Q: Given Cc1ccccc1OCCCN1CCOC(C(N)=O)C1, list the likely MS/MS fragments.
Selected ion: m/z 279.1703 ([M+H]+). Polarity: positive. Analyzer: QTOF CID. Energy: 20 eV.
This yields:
83.0499 <14%>, 116.1079 <47%>, 121.0656 <25%>, 142.0871 <18%>, 159.1135 <100%>, 171.1137 <11%>, 279.1714 <24%>
CCS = 184.8
